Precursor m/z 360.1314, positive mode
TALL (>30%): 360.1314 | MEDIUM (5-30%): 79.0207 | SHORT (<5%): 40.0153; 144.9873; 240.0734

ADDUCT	[M+Na]+
FORMULA	C19H19N3O3
PRECURSOR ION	C19H19N3NaO3+
FRAGMENTS	240.0734 C11H11N3NaO2+
SMILES	CCC(=NNC(=O)c1c(-c2ccccc2)noc1C)c1ccc(C)o1
INSTRUMENT	Orbitrap ID-X
COLLISION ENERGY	NCE 20%
